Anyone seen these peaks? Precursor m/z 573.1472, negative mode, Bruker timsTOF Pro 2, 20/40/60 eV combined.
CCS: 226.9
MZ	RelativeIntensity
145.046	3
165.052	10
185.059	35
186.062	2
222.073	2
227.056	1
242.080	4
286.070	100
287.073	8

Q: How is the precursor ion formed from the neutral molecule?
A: [2M-H]-
Q: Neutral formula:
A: C13H12F3NO3
Q: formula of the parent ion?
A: C26H23F6N2O6-
Q: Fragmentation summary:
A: 286.070 C13H11F3NO3-, 242.080 C12H11F3NO-, 185.059 C10H8F3-, 165.052 C10H7F2-
Q: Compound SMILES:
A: CN1C(=O)CC(C(=O)O)C1c1ccc(C(F)(F)F)cc1
Q: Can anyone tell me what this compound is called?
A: rac-(2R,3R)-1-methyl-5-oxo-2-[4-(trifluoromethyl)phenyl]pyrrolidine-3-carboxylic acid
